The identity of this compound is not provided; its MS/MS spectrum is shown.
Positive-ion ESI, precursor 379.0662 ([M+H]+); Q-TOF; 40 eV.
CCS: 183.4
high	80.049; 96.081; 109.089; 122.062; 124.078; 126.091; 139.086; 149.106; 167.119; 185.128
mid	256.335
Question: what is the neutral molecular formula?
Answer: C15H20Cl2N2O3S
Question: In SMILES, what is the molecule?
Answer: NC(=O)CC1(O)CCCN(CCS(=O)c2cc(Cl)ccc2Cl)C1
